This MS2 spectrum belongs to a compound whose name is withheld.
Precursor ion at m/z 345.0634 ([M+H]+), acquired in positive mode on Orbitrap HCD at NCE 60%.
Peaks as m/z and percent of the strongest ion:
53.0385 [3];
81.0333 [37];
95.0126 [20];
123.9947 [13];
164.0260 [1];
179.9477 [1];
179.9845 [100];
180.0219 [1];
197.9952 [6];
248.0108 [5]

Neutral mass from [M+H]+: 345.0634 - 1.0073 = 344.0561 Da.
Formula: C17H13ClN2O4, -0.8 ppm, RDBE 12 (one of 56 candidates at 5 ppm).
Formulas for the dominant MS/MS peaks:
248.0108 C12H7ClNO3+, loss of C5H7NO
179.9845 C8H3ClNO2+, loss of C9H11NO2
123.9947 C6H3ClN+, loss of C11H11NO4
95.0126 C5H3O2+, loss of C12H11ClN2O2
81.0333 C5H5O+, loss of C12H9ClN2O3
Suggested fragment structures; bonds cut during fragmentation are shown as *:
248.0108 *C(=O)c1cc(Cl)ccc1NC(=O)c1ccco1
179.9845 *C(=O)Nc1ccc(Cl)cc1C(*)=O
123.9947 *Nc1ccc(Cl)cc1*
95.0126 *C(=O)c1ccco1
Identification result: N-(4-chloro-2-{[(2-furylmethyl)amino]carbonyl}phenyl)-2-furamide (C17H13ClN2O4) with SMILES O=C(Nc1ccc(Cl)cc1C(=O)NCc1ccco1)c1ccco1.
